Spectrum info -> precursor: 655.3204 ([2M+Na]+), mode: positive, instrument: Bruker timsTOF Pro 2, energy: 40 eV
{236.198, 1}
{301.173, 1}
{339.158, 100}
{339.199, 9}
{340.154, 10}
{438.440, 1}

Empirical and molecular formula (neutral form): C15H20N6O2.
